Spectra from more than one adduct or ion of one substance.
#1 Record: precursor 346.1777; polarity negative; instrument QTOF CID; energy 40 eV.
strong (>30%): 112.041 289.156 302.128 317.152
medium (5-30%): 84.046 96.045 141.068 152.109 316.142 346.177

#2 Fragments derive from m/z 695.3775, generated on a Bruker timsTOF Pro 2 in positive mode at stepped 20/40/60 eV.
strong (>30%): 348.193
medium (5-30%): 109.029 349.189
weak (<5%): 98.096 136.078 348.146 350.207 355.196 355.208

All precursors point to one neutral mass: 347.1850 from 346.1777 as [M-H]-; 347.1851 from 695.3775 as [2M+H]+.
Formula	C18H25N3O4
Fragments	from the [M-H]- precursor, 317.152 C17H21N2O4-; 316.142 C17H20N2O4-; 302.128 C16H18N2O4-; 289.156 C16H21N2O3-; 112.041 C5H6NO2-
Name	N-[4,4-dimethyl-1-(4-methylfuran-3-carbonyl)pyrrolidin-3-yl]-3-methyl-5-oxopyrrolidine-3-carboxamide
Smiles	Cc1cocc1C(=O)N1CC(NC(=O)C2(C)CNC(=O)C2)C(C)(C)C1
